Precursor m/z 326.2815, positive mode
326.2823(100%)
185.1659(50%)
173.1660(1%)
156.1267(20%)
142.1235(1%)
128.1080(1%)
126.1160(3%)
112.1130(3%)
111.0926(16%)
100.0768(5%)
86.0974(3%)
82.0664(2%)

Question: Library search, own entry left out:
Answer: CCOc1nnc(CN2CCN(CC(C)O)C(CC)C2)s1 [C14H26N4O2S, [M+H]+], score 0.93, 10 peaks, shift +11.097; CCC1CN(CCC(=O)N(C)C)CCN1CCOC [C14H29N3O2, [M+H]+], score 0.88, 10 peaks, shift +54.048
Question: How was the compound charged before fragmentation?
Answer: [M+H]+
Question: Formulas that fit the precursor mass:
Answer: C18H35N3O2 (+4.0 ppm), C13H33F2N7 (-7.2 ppm), C23H35N (-8.4 ppm), C11H32FN9O (+8.7 ppm)
Question: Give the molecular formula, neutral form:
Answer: C18H35N3O2
Question: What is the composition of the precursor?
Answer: C18H36N3O2+
Question: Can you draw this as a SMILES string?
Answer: CCC1CN(CCC(=O)NC2CCCCC2)CCN1CC(C)O
Question: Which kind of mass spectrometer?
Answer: Bruker timsTOF Pro 2
Question: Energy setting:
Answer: 20/40/60 eV combined
